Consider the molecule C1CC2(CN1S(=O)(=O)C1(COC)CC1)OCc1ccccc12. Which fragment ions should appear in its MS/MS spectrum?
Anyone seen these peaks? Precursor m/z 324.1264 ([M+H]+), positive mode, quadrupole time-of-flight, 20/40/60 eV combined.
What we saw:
strong (>30%): 228.139
medium (5-30%): 157.089 200.108 324.127 132.058 131.086 156.082 129.070
